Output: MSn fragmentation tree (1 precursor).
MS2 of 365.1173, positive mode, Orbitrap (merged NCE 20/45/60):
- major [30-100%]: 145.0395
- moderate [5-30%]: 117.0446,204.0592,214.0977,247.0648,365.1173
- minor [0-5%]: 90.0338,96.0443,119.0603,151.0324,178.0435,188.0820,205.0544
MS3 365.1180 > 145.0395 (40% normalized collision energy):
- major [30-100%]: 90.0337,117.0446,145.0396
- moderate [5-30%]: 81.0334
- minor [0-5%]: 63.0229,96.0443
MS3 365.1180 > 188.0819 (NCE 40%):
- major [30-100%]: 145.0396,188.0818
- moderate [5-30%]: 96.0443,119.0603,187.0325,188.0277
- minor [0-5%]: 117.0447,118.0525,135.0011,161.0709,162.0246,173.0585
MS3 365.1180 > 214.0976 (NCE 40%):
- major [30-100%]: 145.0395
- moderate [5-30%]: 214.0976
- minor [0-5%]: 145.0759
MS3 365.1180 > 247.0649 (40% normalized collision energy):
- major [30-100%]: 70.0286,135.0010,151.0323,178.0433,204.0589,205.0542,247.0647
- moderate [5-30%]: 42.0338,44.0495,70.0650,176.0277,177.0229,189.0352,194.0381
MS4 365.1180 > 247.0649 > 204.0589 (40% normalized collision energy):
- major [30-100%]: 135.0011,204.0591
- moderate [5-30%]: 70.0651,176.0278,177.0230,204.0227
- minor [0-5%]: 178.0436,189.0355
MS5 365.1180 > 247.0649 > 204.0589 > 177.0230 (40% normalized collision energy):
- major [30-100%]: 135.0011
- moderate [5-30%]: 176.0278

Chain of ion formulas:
C18H17N6OS+ -(C10H12N4S)-> C8H5N2O+
C18H17N6OS+ -(C8H7N3S)-> C10H10N3O+
C18H17N6OS+ -(C6H5N3S)-> C12H12N3O+
C18H17N6OS+ -(C7H6N2)-> C11H11N4OS+ -(CHNO)-> C10H10N3S+
Which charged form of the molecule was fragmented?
[M+H]+
Which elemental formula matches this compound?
C18H16N6OS
State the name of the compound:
1-{imidazo[1,2-a]pyridine-3-carbonyl}-4-{thieno[3,2-d]pyrimidin-4-yl}piperazine
Any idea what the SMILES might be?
O=C(c1cnc2ccccn12)N1CCN(c2ncnc3ccsc23)CC1
